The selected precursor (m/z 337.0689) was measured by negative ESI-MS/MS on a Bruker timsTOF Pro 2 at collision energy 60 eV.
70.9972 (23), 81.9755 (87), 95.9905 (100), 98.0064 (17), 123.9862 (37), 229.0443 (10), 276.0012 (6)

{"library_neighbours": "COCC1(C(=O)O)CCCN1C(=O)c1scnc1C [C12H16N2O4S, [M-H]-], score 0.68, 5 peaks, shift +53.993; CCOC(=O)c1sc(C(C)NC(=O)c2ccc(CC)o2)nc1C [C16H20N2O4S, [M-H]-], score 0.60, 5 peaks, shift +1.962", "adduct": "[M-H]-", "candidate_formulas": "C15H18N2O3S2 (+0.9 ppm), C8H7F5N10 (-4.0 ppm), C11H17F2N4O2PS (-4.8 ppm); 109 CHNOPSFCl formulas within 10 ppm", "formula": "C15H18N2O3S2", "precursor_ion": "C15H17N2O3S2-", "fragments": "123.9862 C5H2NOS-; 98.0064 C4H4NS-; 95.9905 C4H2NS-", "groups": "ester, amide, thiophene, thiazole", "smiles": "CCOC(=O)c1sc(C(C)NC(=O)c2cscc2C)nc1C"}
